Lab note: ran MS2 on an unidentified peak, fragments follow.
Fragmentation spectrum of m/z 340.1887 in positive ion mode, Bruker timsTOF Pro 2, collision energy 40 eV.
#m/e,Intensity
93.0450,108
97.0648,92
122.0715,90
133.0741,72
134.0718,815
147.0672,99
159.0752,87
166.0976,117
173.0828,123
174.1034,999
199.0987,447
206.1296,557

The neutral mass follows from [M+H]+ as 340.1887 - 1.0073 = 339.1814 Da.
At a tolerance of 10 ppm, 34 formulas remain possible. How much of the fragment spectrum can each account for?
C14H22FN7O2 -1.4 ppm, 83%
C17H21N7O +2.0 ppm, 96%
C15H26N5O2P -2.9 ppm, 83%
On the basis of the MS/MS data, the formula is C17H21N7O (+2.0 ppm; 11 rings and double bonds).
MS2 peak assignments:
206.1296 C11H16N3O+, loss of C6H6N4
199.0987 C11H11N4+, loss of C6H11N3O
174.1034 C10H12N3+, loss of C7H10N4O
173.0828 C9H9N4+, loss of C8H13N3O
166.0976 C8H12N3O+, loss of C9H10N4
147.0672 C7H7N4+, loss of C10H15N3O
134.0718 C7H8N3+, loss of C10H14N4O
97.0648 C6H9O+, loss of C11H13N7
93.0450 C5H5N2+, loss of C12H17N5O
Which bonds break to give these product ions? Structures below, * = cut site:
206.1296 *CC1CC(OC)CN1c1cc(C)ncn1
174.1034 *CC1CC(*)CN1c1cc(C)ncn1
173.0828 *CC(*)CNc1nc(C)cc(C#N)n1
166.0976 *C(CN(*)c1cc(C)ncn1)OC
Output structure COC1CC(CNc2nc(C)cc(C#N)n2)N(c2cc(C)ncn2)C1, formula C17H21N7O.
